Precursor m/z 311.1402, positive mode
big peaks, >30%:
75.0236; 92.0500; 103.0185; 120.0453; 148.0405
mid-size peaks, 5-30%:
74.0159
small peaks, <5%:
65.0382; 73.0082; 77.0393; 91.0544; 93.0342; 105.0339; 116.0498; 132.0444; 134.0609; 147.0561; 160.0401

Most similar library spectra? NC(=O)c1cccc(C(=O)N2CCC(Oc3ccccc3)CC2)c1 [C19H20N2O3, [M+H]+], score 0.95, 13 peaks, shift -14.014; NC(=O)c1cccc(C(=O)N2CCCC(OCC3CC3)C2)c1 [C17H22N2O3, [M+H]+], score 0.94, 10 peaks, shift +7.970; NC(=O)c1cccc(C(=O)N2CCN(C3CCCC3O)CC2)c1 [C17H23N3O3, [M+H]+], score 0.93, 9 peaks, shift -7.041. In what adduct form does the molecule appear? [M+H]+. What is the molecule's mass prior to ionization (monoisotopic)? 310.1317. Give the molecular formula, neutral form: C18H18N2O3. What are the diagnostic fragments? 105.0339 = benzoyl; 77.0393 = phenyl. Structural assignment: O=C(c1cccc(C(N)=O)c1)N1CCC(Oc2ccccc2)C1. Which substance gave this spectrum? 3-(3-phenoxypyrrolidine-1-carbonyl)benzamide. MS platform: Bruker timsTOF Pro 2. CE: 60 eV. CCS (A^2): 176.7.
